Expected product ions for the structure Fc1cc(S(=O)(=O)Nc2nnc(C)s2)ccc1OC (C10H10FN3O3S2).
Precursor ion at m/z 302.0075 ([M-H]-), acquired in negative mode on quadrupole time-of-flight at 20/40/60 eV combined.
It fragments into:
'87.973': 2.2, '110.017': 10.7, '113.006': 2.4, '125.041': 8.2, '126.013': 5.5, '150.023': 34.3, '189.002': 11.6, '213.985': 73.1, '220.974': 3.7, '223.022': 6.1, '229.009': 81.8, '286.983': 2.7, '302.008': 100.0
Collision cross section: 163.2
